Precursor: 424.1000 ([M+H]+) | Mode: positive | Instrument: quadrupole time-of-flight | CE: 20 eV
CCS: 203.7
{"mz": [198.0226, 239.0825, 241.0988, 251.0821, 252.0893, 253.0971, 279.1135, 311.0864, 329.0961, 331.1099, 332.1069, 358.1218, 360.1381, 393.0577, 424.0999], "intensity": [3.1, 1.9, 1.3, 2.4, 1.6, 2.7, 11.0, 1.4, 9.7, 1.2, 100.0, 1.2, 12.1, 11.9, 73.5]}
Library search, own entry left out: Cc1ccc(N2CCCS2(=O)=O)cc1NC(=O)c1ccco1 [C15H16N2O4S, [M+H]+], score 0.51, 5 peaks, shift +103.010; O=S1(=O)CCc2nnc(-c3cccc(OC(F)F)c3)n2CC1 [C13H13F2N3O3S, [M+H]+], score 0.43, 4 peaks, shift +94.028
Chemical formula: C18H21N3O5S2
For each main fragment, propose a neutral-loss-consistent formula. 393.0577 C17H17N2O5S2+; 360.1381 C18H22N3O3S+; 332.1069 C16H18N3O3S+; 329.0961 C17H17N2O3S+; 198.0226 C8H8NO3S+
Calc. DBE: 10
2D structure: CNS(=O)(=O)c1ccc(C(=O)Nc2ccc(C)c(N3CCCS3(=O)=O)c2)cc1
